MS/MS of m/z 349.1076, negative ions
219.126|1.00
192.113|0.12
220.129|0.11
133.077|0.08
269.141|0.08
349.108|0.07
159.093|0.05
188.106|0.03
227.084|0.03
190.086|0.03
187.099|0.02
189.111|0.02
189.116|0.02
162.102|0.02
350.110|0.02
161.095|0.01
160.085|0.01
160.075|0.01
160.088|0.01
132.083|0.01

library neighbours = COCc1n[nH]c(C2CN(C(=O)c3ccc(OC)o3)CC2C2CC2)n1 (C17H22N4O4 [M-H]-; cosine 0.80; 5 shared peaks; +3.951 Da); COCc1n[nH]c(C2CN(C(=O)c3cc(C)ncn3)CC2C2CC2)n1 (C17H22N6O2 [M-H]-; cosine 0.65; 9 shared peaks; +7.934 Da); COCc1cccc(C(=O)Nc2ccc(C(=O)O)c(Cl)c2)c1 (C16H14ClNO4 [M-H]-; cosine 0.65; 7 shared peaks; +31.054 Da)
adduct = [M-H]-
formula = C16H19ClN4O3
fragments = 219.126 C11H15N4O-, 192.113 C10H14N3O-, 133.077 C8H9N2-
smiles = COCc1n[nH]c(C2CN(C(=O)c3ccoc3Cl)CC2C2CC2)n1
instrument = Bruker timsTOF Pro 2
collision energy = 40 eV
ccs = 185.9
